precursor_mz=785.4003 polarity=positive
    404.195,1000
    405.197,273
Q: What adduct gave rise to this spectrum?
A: [2M+Na]+
Q: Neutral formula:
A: C22H27N3O3
Q: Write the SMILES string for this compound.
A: CN(C)C(=O)c1ncoc1C1C2CC1N(C(=O)CC(C)(C)c1ccccc1)C2
Q: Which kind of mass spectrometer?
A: Bruker timsTOF Pro 2
Q: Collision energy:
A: 40 eV
Q: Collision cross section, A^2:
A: 267.9
